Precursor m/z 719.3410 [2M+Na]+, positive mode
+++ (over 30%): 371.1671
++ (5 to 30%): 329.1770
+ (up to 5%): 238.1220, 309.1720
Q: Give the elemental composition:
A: C18H22F2N4O
Q: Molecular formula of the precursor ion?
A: C36H44F4N8NaO2+
Q: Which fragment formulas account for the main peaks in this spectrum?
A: 329.1770 C18H22FN4O+
Q: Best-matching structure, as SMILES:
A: CC1CN(Cc2ccccc2)CCN1C(=O)c1cnn(C)c1C(F)F
Q: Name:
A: (2R)-4-benzyl-1-[5-(difluoromethyl)-1-methyl-1H-pyrazole-4-carbonyl]-2-methylpiperazine
Q: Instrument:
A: Bruker timsTOF Pro 2
Q: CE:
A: 60 eV
Q: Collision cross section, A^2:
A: 278.1
